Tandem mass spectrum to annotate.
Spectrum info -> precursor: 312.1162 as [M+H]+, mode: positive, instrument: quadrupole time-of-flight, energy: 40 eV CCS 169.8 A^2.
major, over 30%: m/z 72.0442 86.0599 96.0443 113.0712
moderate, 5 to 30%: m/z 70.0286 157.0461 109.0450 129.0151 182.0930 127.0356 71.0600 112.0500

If [M+H]+ is correct, the neutral compound is 312.1162 - 1.0073 = 311.1089 Da.
Elemental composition C14H15F2N3O3 (+2.5 ppm, RDBE 8), picked from 40 formulas within 10 ppm.
Main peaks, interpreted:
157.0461 C8H7F2O+, loss of C6H9N3O2
113.0712 C5H9N2O+, loss of C9H7F2NO2
96.0443 C5H6NO+, loss of C9H10F2N2O2
72.0442 C3H6NO+, loss of C11H10F2N2O2
70.0286 C3H4NO+, loss of C11H12F2N2O2
So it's Cc1noc(C)c1NC(=O)NCCOc1ccc(F)cc1F, which fits C14H15F2N3O3.
